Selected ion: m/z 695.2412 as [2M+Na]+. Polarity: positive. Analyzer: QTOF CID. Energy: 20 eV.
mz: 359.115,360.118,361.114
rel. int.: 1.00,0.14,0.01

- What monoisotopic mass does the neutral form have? 336.1256
- Assigned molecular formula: C15H20N4O3S
